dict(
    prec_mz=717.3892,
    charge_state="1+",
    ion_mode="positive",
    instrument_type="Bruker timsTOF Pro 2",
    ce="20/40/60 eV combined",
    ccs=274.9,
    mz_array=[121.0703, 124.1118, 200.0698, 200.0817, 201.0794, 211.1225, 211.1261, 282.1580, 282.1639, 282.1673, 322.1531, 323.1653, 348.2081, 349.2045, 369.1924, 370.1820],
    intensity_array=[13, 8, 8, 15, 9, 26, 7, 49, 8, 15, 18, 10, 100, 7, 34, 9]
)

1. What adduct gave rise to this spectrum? [2M+Na]+
2. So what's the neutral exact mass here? 347.1998
3. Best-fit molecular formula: C22H25N3O
4. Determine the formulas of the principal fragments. 282.1580 C15H21N3NaO+, 211.1225 C14H15N2+, 124.1118 C8H14N+
5. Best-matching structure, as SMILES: O=C(NC1CCCc2c1cnn2Cc1ccccc1)C1CC2C=CC1C2
